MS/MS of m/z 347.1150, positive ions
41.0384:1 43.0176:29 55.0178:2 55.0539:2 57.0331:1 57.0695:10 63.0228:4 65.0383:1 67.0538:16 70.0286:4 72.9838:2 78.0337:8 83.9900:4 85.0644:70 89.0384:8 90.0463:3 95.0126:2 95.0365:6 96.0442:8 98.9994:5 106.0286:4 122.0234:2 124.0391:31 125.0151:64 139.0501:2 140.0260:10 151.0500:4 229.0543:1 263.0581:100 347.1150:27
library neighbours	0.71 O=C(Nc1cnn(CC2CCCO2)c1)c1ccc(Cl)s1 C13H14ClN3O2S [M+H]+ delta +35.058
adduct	[M+H]+
formula	C18H19ClN2O3
fragments	263.0581 C13H12ClN2O2+, 140.0260 C7H7ClN+, 125.0151 C7H6Cl+, 124.0391 C6H6NO2+, 85.0644 C5H9O+, 67.0538 C5H7+, 57.0695 C4H9+, 43.0176 C2H3O+
diagnostic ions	125.0151 = chlorobenzyl; 57.0695 = butyl cation
smiles	O=C(NCc1ccc(Cl)cc1)c1ccc(OCC2CCCO2)nc1
instrument	Orbitrap ID-X, MSn scans merged into one pseudo-MS2
collision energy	merged NCE 20/30/40/60
